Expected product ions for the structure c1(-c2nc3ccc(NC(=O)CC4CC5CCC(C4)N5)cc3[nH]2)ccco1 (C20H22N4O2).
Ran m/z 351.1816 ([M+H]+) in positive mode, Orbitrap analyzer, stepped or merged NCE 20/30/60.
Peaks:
strong (>30%): 351.181 [C20H23N4O2+] 200.082 [C11H10N3O+] 152.107 [C9H14NO+]
medium (5-30%): 334.155 [C20H20N3O2+] 242.093 [C13H12N3O2+] 198.066 [C11H8N3O+] 109.101 [C8H13+]
weak (<5%): 226.062 [C12H8N3O2+]
